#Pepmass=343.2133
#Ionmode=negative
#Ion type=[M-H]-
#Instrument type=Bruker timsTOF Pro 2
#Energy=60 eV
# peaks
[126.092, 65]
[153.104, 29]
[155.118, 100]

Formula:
C19H28N4O2
Compound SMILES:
O=C(NCCNC(=O)C1CCCC1)NC1CCN(c2ccccc2)C1
Any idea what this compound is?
N-(2-{[(1-phenylpyrrolidin-3-yl)carbamoyl]amino}ethyl)cyclopentanecarboxamide
